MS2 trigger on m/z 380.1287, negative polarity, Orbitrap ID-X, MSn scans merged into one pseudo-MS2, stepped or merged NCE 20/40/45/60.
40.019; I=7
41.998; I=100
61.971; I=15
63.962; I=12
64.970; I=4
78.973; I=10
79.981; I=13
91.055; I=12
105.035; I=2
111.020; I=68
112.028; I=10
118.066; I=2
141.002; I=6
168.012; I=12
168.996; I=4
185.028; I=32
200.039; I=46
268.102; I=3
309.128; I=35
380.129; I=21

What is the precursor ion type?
[M-H]-
Formulas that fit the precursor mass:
C17H23N3O5S (+0.4 ppm), C16H21FN5O3P (-1.6 ppm), C10H26ClFN5O5P (+4.1 ppm), C18H24NO6P (+4.9 ppm); 58 CHNOPSFCl formulas within 5 ppm
What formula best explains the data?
C17H23N3O5S
Fragmentation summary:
200.039 C8H10NO3S-, 111.020 C4H3N2O2-, 41.998 CNO-
Can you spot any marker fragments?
41.998 = cyanate
Translate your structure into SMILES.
N1C(=O)NC(=O)C1(C)C1CCN(S(=O)(=O)c2ccccc2COC)CC1
